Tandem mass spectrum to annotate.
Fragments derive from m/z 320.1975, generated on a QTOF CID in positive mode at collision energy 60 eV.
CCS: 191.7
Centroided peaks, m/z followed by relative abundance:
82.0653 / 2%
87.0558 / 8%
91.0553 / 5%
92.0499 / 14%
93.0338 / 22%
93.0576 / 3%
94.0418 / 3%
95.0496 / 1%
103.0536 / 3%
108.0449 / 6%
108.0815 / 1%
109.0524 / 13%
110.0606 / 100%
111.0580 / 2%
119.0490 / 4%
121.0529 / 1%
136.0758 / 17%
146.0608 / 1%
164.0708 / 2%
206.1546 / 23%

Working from [M+H]+: M = 320.1975 - 1.0073 = 319.1902 Da.
Got 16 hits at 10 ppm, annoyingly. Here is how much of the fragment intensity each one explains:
C10H25N9OS -0.2 ppm, 96%
C17H25N3O3 +2.0 ppm, 99%
C11H26N7O2P +5.2 ppm, 95%
C10H22FN9O2 +6.8 ppm, 95%
Consensus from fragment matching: C17H25N3O3 (+2.0 ppm error, RDBE 7).
Fragment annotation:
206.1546 C13H20NO+, loss of C4H6N2O2
136.0758 C8H10NO+, loss of C9H16N2O2
110.0606 C6H8NO+, loss of C11H18N2O2
109.0524 C6H7NO+, loss of C11H19N2O2
93.0338 C6H5O+, loss of C11H21N3O2
92.0499 C6H6N+, loss of C11H20N2O3
87.0558 C3H7N2O+, loss of C14H19NO2
Fragment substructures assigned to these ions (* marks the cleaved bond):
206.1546 *Nc1ccc(OCC2CCCCC2)cc1
110.0606 *Nc1ccc(O*)cc1
109.0524 *Nc1ccc(O*)cc1
93.0338 *Oc1ccc(*)cc1
Structure: CC(NC(N)=O)C(=O)Nc1ccc(OCC2CCCCC2)cc1 (C17H25N3O3).
